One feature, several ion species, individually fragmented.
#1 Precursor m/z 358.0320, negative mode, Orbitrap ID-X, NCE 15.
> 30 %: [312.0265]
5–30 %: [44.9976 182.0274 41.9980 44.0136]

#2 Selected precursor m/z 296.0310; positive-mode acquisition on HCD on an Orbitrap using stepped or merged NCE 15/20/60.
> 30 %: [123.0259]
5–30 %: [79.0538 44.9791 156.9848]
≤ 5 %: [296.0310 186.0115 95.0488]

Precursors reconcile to 313.0338 from 358.0320 as [M+HCOO]-; 313.0343 from 296.0310 as [M+H-H2O]+.
formula: C14H13ClFNO2S
fragments: from the [M+H-H2O]+ precursor, 156.9848 C7H3ClFO+; 123.0259 C7H7S+
smiles: O=C(NCCC(O)c1cccs1)c1c(F)cccc1Cl
